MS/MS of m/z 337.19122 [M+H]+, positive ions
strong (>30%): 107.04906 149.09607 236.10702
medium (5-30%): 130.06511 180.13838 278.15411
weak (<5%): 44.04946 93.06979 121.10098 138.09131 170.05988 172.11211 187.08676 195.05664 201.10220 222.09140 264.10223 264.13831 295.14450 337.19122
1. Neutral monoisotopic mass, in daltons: 336.1838
2. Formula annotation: C21H24N2O2
3. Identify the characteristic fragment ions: 130.06511 = indolylmethyl (quinolinium)
4. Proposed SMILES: CC(C)Oc1cccc(CN(C)C(=O)Cc2c[nH]c3ccccc23)c1
5. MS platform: Orbitrap ID-X
6. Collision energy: NCE 30%
